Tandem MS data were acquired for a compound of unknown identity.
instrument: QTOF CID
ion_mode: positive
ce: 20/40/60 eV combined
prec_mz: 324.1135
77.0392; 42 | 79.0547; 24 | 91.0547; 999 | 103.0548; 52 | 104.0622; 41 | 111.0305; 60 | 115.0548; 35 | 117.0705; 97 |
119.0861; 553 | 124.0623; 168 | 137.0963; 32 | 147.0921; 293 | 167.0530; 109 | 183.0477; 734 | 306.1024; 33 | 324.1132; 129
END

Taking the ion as [M+H]+, the neutral mass is 324.1135 - 1.0073 = 323.1062 Da.
There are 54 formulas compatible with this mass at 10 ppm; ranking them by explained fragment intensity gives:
C8H12F3N9O2 -1.2 ppm, 100%
C11H11F2N9O +2.4 ppm, 100%
C9H16F2N7O2P -2.8 ppm, 100%
C13H17N5O3S +3.1 ppm, 100%
C15H15F2N3O3 -6.0 ppm, 100%
Spectrum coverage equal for C13H17N5O3S and C8H12F3N9O2. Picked C13H17N5O3S, +3.1 ppm, RDBE 8.
Explained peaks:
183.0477 C9H11O2S+, loss of C4H7N5O
167.0530 C9H11OS+, loss of C4H7N5O2
124.0623 C4H6N5+, loss of C9H12O3S
119.0861 C9H11+, loss of C4H7N5O3S
91.0547 C7H7+, loss of C6H11N5O3S; benzyl/tropylium
Fragment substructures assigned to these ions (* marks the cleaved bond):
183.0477 *S(=O)(=O)c1ccc(CCC)cc1
119.0861 *c1ccc(CCC)cc1
91.0547 *Cc1ccc(*)cc1
Our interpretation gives N-methyl-5-(4-propylbenzenesulfonamido)-1H-1,2,3-triazole-4-carboxamide (C13H17N5O3S): CCCc1ccc(S(=O)(=O)Nc2[nH]nnc2C(=O)NC)cc1
